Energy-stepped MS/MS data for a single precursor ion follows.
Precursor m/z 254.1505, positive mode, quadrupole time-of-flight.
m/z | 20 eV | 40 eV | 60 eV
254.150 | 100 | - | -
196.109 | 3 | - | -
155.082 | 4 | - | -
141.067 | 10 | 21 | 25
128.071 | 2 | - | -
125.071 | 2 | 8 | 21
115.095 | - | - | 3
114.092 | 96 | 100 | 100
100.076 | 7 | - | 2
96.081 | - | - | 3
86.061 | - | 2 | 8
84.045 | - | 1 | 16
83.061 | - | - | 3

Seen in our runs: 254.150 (C12H20N3O3+) tops the low-energy scan, 114.092 (C6H12NO+) tops the high-energy scan.
1. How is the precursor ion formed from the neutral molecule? [M+H]+
2. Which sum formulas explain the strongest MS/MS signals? 141.067 C6H9N2O2+, 125.071 C6H9N2O+, 114.092 C6H12NO+, 84.045 C4H6NO+
3. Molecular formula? C12H19N3O3
4. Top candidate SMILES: CC1COCCN1Cc1cc(=O)n(C)c(=O)n1C
